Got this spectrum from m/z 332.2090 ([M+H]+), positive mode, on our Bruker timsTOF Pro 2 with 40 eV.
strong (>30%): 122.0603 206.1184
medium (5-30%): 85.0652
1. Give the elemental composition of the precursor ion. C17H26N5O2+
2. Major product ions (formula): 206.1184 C12H16NO2+; 122.0603 C7H8NO+; 85.0652 C5H9O+
3. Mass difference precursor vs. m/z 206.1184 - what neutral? C5H10N4
4. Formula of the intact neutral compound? C17H25N5O2
5. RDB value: 8
6. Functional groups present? amide
7. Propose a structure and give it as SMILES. Cc1cc(C(=O)NC(C)c2ncnn2C)c(C)n1C1CCCOC1
